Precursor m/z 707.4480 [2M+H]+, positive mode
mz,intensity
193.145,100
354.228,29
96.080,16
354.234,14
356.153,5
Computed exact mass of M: 353.2216
What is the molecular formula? C20H27N5O
Which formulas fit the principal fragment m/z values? 354.228 C20H28N5O+, 193.145 C10H17N4+, 96.080 C6H10N+
Unsaturation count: 10
In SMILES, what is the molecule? CCn1cnnc1C1CCN(CC(=O)N2c3ccccc3CC2C)CC1
Compound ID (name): 2-[4-(4-ethyl-4H-1,2,4-triazol-3-yl)piperidin-1-yl]-1-(2-methyl-2,3-dihydro-1H-indol-1-yl)ethan-1-one
MS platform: Bruker timsTOF Pro 2
Which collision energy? 60 eV
CCS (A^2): 258.5
